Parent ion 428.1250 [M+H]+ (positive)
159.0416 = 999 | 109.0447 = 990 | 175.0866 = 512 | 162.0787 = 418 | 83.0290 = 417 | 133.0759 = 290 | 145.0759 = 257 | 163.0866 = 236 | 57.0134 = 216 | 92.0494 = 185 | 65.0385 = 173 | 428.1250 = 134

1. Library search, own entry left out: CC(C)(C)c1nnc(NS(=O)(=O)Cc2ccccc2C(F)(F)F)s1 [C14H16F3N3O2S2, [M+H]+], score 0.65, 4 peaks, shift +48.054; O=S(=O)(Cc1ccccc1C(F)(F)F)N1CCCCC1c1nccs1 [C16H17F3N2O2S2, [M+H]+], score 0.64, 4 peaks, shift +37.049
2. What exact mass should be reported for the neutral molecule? 427.1177
3. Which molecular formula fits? C19H20F3N3O3S
4. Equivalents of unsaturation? 10
5. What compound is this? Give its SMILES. Cc1nn(CCNS(=O)(=O)Cc2ccc(C(F)(F)F)cc2)c(C)c1-c1ccco1
6. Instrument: Orbitrap ID-X, MSn scans merged into one pseudo-MS2
7. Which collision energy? NCE 20/40/45/60 merged
